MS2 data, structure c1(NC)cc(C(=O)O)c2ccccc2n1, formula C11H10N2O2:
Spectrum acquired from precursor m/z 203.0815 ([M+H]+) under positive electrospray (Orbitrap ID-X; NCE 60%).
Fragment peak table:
mid [5-30%]: 144.068, 89.038, 146.060, 129.044, 142.052, 134.060, 144.044, 91.054, 95.049, 119.049, 161.047, 130.028, 203.082, 120.044, 162.055
high [above 30% of base peak]: 128.049, 116.049, 188.058, 117.057, 130.065
